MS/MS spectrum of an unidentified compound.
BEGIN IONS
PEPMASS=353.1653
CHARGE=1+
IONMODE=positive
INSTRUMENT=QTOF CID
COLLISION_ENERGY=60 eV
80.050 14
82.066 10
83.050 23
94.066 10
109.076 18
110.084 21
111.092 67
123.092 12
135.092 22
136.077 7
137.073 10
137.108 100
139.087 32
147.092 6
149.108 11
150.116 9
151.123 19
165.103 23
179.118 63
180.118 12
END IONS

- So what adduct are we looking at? [M+H]+
- Annotate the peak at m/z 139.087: C7H11N2O+
- Precursor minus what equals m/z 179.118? C6H10N2O2S
- What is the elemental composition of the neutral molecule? C16H24N4O3S
- Output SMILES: Cc1nn(C)c(C)c1C1OCCC1CNS(=O)(=O)CC1(C#N)CC1
